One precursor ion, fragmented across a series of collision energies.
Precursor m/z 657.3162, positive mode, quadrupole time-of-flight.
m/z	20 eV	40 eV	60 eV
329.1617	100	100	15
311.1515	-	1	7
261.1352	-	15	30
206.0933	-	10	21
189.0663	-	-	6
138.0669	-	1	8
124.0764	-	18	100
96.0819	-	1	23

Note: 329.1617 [C17H21N4O3+] is the top peak at low CE, replaced by 124.0764 [C7H10NO+] once the energy is high.
- Precursor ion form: [2M+H]+
- Dominant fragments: 329.1617 C17H21N4O3+, 261.1352 C13H17N4O2+, 206.0933 C10H12N3O2+, 124.0764 C7H10NO+, 96.0819 C6H10N+
- what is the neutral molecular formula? C17H20N4O3
- Top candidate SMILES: C1C(NC(=O)c2ccnc(NC(=O)C3CC3)c2)CC(=O)N1C1CC1
